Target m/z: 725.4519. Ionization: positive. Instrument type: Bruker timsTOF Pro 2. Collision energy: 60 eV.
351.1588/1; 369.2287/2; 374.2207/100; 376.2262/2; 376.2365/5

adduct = [2M+Na]+
neutral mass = 351.2311
formula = C22H29N3O
precursor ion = C44H58N6NaO2+
fragments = 374.2207 C22H29N3NaO+
